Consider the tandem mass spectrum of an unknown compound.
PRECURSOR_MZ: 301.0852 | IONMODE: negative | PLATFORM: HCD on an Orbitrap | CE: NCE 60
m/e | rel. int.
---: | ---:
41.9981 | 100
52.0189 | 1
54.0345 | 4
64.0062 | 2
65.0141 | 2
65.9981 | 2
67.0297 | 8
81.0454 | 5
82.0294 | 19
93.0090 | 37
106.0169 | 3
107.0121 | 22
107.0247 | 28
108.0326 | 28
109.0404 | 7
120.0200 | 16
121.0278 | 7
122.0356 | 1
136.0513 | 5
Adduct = [M-H]-
Neutral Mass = 302.0928
Precursor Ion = C13H10FN6O2-
Fragments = 41.9981 CNO-
Diagnostic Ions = 41.9981 = cyanate
Formula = C13H11FN6O2
Rdbe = 11
Groups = amide; benzene ring; pyrazole; aryl fluoride
Name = N-(3-fluorophenyl)-2-{7-methyl-4-oxo-3H,4H,7H-pyrazolo[3,4-d][1,2,3]triazin-3-yl}acetamide
Smiles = Cn1ncc2c(=O)n(CC(=O)Nc3cccc(F)c3)nnc21
